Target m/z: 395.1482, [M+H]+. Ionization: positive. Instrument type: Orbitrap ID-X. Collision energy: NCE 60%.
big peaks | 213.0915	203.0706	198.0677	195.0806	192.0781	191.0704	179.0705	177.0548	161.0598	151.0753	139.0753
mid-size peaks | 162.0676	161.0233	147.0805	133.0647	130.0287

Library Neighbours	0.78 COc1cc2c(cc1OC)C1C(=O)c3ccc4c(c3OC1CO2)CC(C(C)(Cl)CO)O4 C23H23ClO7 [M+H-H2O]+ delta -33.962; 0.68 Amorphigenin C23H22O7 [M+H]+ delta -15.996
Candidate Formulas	C23H22O6 (-1.8 ppm), C24H26OS2 (-4.0 ppm), C11H20ClFN10O3 (+4.3 ppm); 77 CHNOPSFCl formulas within 5 ppm
Formula	C23H22O6
Fragments	213.0915 C14H13O2+, 191.0704 C11H11O3+, 151.0753 C9H11O2+
Class	Rotenoids
Smiles	COc1cc2c(cc1OC)C1C(=O)c3ccc4c(c3OC1CO2)C=CC(C)(C)O4
Name	Deguelin
